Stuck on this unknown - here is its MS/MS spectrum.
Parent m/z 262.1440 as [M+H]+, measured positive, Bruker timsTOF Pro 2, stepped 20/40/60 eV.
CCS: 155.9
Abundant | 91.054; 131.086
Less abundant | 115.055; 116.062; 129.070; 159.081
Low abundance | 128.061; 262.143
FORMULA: C15H19NO3
SMILES: Cc1ccccc1C1(C(=O)N(C)CCC(=O)O)CC1
